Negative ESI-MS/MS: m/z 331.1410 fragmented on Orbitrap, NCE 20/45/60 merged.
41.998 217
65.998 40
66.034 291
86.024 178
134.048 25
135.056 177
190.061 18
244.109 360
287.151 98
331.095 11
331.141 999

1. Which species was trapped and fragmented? [M-H]-
2. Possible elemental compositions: C16H20N4O4 (-0.5 ppm), C8H22ClFN8O3 (-1.4 ppm), C12H27F2N2O2PS (-4.9 ppm); 25 CHNOPSFCl formulas within 5 ppm
3. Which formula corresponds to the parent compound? C16H20N4O4
4. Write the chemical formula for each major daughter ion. 244.109 C13H14N3O2-; 66.034 C4H4N-; 41.998 CNO-
5. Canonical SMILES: O=C(c1cc(=O)[nH]c(C2CC2)n1)N1CCC(N2CCOC2=O)CC1
